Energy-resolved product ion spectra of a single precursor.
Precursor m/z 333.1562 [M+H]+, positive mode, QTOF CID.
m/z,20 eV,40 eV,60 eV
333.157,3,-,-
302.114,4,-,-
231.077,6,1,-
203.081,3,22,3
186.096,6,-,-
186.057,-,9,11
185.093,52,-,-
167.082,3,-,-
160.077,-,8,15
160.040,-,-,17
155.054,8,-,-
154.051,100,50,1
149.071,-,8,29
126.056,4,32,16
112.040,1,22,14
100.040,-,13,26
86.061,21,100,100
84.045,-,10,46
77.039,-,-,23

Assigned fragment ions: 203.081 C11H11N2O2+, 186.057 C11H8NO2+, 160.040 C9H6NO2+, 149.071 C8H9N2O+, 126.056 C6H8NO2+, 112.040 C5H6NO2+, 100.040 C4H6NO2+, 86.061 C4H8NO+
Empirical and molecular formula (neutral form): C16H20N4O4
SMILES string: CNC(=O)CCNC(=O)CCc1nc(-c2ccc(OC)cc2)no1
